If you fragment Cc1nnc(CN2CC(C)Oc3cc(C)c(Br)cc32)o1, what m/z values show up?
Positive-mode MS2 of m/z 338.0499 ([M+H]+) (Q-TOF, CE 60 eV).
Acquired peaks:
major: 225.9868, 211.9703, 174.0915, 160.0757, 147.0677, 133.0525, 132.0445, 105.0572, 78.0467
Collision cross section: 169.8
